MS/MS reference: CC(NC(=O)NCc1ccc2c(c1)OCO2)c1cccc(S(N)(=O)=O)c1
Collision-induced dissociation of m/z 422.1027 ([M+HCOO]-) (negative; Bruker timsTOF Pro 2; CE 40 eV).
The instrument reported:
# big peaks (30-100%)
199.053	199.060	225.034 [C9H9N2O3S-]	227.050
# mid-size peaks (5-30%)
121.027	121.030 [C7H5O2-]	135.093 [C8H11N2-]	163.085	182.027 [C8H8NO2S-]	182.031	227.057	254.059 [C10H12N3O3S-]
